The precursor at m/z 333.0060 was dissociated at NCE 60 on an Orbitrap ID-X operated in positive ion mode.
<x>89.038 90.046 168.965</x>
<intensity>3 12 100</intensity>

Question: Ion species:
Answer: [M+H]+
Question: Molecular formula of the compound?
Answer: C15H13BrN2S
Question: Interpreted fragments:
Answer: 168.965 C7H6Br+; 90.046 C7H6+
Question: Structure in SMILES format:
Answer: Cc1ccc2nc(SCc3ccc(Br)cc3)[nH]c2c1
